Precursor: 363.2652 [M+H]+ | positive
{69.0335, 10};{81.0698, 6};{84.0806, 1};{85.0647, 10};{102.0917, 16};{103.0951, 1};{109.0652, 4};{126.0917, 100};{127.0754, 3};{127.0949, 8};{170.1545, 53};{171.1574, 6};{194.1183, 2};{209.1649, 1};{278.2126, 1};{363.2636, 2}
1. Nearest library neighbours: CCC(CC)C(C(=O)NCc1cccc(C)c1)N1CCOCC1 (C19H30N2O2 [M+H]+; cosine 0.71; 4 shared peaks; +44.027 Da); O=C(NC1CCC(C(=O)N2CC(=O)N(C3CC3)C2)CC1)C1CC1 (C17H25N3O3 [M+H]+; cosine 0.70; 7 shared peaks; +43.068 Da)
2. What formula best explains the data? C21H34N2O3
3. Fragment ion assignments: 170.1545 C10H20NO+; 126.0917 C7H12NO+; 102.0917 C5H12NO+; 85.0647 C5H9O+; 69.0335 C4H5O+
4. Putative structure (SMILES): C1CCOC1CN(C(=O)C1CCC(NC(=O)C2CC2)CC1)C1CCCC1
5. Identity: N-cyclopentyl-4-cyclopropaneamido-N-[(oxolan-2-yl)methyl]cyclohexane-1-carboxamide
6. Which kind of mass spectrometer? Bruker timsTOF Pro 2
7. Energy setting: 40 eV
8. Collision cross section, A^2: 192.7
